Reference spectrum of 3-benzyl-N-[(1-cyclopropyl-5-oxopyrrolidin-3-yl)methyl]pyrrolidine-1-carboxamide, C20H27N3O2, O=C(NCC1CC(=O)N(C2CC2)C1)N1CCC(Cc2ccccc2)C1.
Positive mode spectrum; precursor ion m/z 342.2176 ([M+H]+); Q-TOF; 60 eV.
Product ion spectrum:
91.055; 999 <C7H7+>
105.070; 169 <C8H9+>
115.055; 250 <C9H7+>
117.070; 513 <C9H9+>
128.062; 196 <C10H8+>
130.078; 140 <C10H10+>
143.086; 85 <C11H11+>
145.102; 145 <C11H13+>
